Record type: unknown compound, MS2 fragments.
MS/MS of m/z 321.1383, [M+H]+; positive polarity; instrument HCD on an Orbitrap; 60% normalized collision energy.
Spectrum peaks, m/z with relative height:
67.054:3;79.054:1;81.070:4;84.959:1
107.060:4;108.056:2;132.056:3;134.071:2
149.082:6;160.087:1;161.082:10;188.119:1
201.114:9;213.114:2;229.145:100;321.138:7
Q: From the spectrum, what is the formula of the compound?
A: C15H20N4O2S
Q: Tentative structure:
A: Cc1nc(N2CCCC3(CCS(=O)(=O)C3)C2)c2cc[nH]c2n1
